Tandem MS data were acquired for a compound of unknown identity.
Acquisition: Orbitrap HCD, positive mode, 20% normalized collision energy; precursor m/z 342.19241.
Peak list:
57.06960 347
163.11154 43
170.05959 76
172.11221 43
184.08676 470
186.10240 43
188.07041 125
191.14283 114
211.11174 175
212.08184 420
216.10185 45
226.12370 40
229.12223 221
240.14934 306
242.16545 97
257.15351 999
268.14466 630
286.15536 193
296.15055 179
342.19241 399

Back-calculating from [M+H]+, 342.19241 - 1.0073 yields a neutral mass of 341.1851 Da.
The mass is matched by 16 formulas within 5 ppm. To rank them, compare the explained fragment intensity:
C18H23N5O2 -0.1 ppm, 100%
C9H25FN9O2P -0.4 ppm, 98%
C10H27N7O4S +1.8 ppm, 96%
Best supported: C18H23N5O2, mass error -0.1 ppm, RDBE 10.
Fragment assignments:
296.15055 C16H18N5O+, loss of ethanol (C2H6O)
257.15351 C17H21O2+, loss of CH3N5
229.12223 C15H17O2+, loss of C3H7N5
216.10185 C13H14NO2+, loss of C5H10N4
211.11174 C15H15O+, loss of C3H9N5O
184.08676 C11H10N3+, loss of C7H14N2O2
57.06960 C4H9+, loss of C14H15N5O2; butyl cation
Fragments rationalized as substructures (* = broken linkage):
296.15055 *C(=O)C1=C(C)Nc2nnnn2C1c1ccc(C(C)(C)C)cc1
257.15351 *C(C)=C(C(=O)OCC)C(*)c1ccc(C(C)(C)C)cc1
57.06960 *C(C)(C)C
It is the C18H23N5O2 compound drawn as CCOC(=O)C1=C(C)Nc2nnnn2C1c1ccc(C(C)(C)C)cc1.
